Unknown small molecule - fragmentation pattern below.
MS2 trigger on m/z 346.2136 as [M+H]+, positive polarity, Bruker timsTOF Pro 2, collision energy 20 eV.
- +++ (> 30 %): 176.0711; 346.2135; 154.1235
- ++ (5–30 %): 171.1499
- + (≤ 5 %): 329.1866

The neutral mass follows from [M+H]+ as 346.2136 - 1.0073 = 345.2063 Da.
We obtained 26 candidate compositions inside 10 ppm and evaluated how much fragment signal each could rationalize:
C12H27N9OS +1.1 ppm, 100%
C19H27N3O3 +3.1 ppm, 100%
C9H25F2N9O3 +4.3 ppm, 78%
C14H28ClN7O +5.6 ppm, 100%
Fragment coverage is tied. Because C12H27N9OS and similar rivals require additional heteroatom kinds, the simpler C19H27N3O3 is chosen (+3.1 ppm; RDBE 8).
Fragment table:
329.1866 C19H25N2O3+, loss of ammonia (H3N)
176.0711 C10H10NO2+, loss of C9H18N2O
171.1499 C9H19N2O+, loss of C10H9NO2
154.1235 C9H16NO+, loss of C10H12N2O2
Cleavage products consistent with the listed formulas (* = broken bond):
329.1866 *CC1(CC(=O)NC(C)c2ccc3c(c2)NC(=O)CO3)CCCCC1
176.0711 *C(C)c1ccc2c(c1)NC(=O)CO2
171.1499 *NC(=O)CC1(CN)CCCCC1
154.1235 *C(=O)CC1(CN)CCCCC1
Annotation: CC(NC(=O)CC1(CN)CCCCC1)c1ccc2c(c1)NC(=O)CO2, C19H27N3O3
